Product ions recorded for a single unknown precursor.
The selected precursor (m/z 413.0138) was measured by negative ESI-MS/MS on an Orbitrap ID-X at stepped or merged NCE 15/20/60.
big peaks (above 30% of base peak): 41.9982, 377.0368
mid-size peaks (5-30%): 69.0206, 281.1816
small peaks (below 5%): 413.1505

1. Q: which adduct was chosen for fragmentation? [M+Cl]-
2. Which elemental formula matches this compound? C14H15BrN6O2
3. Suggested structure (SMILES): CC(C)C(Oc1ccc(Br)cc1)c1noc(Cn2cnnn2)n1
